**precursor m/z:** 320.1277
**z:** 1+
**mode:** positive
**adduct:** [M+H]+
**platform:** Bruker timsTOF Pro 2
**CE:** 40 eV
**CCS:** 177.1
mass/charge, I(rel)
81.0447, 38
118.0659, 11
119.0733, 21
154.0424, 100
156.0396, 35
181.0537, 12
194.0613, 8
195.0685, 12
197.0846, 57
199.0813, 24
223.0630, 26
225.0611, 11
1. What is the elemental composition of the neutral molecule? C15H18ClN5O
2. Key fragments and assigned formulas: 197.0846 C10H14ClN2+, 154.0424 C8H9ClN+, 81.0447 C4H5N2+
3. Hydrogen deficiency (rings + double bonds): 9
4. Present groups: aniline nitrogen, urea, benzene ring, piperazine, pyrazole, aryl chloride
5. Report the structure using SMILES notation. O=C(NCc1cc[nH]n1)N1CCN(c2ccccc2Cl)CC1
